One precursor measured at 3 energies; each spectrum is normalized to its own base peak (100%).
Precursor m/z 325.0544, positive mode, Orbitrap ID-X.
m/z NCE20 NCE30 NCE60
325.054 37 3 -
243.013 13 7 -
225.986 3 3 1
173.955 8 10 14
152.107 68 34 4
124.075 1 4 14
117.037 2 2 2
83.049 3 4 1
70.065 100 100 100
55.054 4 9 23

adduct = [M+H]+
formula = C14H17BrN2O2
smiles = O=C(C1CCC1)N1CCC(Oc2ccc(Br)cn2)C1
